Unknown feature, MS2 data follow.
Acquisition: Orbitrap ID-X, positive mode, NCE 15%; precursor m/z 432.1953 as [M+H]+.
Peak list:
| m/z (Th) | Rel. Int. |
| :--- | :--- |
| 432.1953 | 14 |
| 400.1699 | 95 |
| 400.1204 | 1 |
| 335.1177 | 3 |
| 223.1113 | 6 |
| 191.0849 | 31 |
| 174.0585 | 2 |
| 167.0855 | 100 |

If [M+H]+ is correct, the neutral compound is 432.1953 - 1.0073 = 431.1880 Da.
Of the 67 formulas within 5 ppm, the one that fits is C22H29N3O4S (+0.3 ppm, RDBE 10).
With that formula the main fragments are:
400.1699 C21H26N3O3S+, loss of methanol (CH4O)
223.1113 C8H19N2O3S+, loss of C14H11NO
191.0849 C7H15N2O2S+, loss of C15H15NO2
167.0855 C13H11+, loss of C9H19N3O4S
Pieces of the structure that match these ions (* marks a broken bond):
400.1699 *C1(CNC(=O)NC(c2ccccc2)c2ccccc2)CCN(S(C)(=O)=O)CC1
223.1113 *NCC1(OC)CCN(S(C)(=O)=O)CC1
191.0849 *NCC1(*)CCN(S(C)(=O)=O)CC1
167.0855 *C(c1ccccc1)c1ccccc1
Output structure COC1(CNC(=O)NC(c2ccccc2)c2ccccc2)CCN(S(C)(=O)=O)CC1, formula C22H29N3O4S.
